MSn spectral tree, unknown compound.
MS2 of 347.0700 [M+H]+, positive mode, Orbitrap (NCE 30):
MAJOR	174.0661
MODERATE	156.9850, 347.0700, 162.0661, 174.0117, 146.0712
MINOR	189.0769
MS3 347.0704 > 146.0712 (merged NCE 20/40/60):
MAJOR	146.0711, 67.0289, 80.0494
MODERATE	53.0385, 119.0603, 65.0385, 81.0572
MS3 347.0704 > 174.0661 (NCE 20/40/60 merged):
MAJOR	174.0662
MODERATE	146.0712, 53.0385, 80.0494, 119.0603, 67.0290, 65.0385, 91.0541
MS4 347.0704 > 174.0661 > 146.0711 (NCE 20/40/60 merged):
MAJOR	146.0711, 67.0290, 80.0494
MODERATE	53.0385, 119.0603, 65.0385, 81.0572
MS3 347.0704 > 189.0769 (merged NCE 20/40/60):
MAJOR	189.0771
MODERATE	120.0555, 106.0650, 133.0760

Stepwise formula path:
C16H13ClFN4O2+ -(C8H5ClFNO2)-> C8H8N3+
C16H13ClFN4O2+ -(C7H5ClFNO)-> C9H8N3O+ -(CO)-> C8H8N3+
C16H13ClFN4O2+ -(C7H4ClFO)-> C9H9N4O+
formula: C16H12ClFN4O2
smiles: O=C(c1cc(F)ccc1Cl)N1CCc2nc3cc[nH]n3c(=O)c2C1
